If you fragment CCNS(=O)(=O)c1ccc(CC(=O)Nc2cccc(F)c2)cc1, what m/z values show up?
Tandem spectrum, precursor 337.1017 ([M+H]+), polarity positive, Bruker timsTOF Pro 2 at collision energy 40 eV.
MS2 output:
[112.056, 84] "C6H7FN+"
[122.040, 39] "C7H5FN+"
[134.097, 84]
[150.035, 21] "C8H5FNO+"
[185.064, 66]
[198.072, 22] "C13H9FN+"
[200.087, 51] "C13H11FN+"
[228.082, 100] "C14H11FNO+"
CCS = 186.4
